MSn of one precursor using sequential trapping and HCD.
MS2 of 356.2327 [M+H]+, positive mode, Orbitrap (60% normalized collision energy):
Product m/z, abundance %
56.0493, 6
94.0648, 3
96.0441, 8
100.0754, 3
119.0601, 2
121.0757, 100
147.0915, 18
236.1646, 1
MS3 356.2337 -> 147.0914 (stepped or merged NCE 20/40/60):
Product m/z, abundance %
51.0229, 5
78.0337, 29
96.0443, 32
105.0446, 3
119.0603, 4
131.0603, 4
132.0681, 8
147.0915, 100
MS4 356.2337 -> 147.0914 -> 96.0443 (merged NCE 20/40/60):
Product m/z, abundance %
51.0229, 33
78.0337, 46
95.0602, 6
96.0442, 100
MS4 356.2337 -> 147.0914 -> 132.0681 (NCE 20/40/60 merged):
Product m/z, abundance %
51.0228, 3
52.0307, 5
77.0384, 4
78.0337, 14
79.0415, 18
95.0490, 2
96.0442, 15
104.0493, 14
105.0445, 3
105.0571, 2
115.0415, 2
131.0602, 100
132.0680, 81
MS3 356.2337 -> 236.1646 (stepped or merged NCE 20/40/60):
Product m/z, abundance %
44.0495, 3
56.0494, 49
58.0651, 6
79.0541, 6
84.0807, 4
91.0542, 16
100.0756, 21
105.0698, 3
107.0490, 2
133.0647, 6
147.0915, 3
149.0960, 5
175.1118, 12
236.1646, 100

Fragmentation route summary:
C21H30N3O2+ -(C12H19NO2)-> C9H11N2+ -(CH3)-> C8H8N2+
C21H30N3O2+ -(C7H8N2)-> C14H22NO2+
Provide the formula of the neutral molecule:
C21H29N3O2
What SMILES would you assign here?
CCCc1ccc(OCC(O)CN2CCN(c3ccccn3)CC2)cc1
